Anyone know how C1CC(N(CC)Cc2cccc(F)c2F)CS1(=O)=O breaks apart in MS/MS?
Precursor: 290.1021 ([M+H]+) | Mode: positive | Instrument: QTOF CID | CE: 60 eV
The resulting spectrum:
S (30-100%): m/z 127.0356
M (5-30%): m/z 101.0198,107.0293
W (0-5%): m/z 77.0386,77.0199
Ion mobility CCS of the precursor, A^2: 158.7
